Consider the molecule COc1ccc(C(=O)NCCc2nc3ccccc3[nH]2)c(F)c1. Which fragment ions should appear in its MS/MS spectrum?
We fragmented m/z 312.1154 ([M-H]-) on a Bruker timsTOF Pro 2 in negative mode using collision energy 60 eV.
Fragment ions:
>30%	130.054 [C8H6N2-], 131.062 [C8H7N2-]
5-30%	75.024 [C6H3-], 105.035 [C7H5O-], 110.017, 143.063
